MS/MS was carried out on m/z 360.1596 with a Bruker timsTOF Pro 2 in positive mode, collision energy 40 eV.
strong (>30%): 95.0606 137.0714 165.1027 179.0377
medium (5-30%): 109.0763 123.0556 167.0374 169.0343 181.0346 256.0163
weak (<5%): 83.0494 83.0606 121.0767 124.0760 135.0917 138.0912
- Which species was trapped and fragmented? [M+H]+
- Identify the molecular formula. C18H22ClN5O
- Substructures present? secondary amine, benzene ring, imidazole, pyrazole, aryl chloride
- Best-matching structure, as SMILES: Cn1cc(C2OCCCC2NCc2nc3cc(Cl)ccc3n2C)cn1
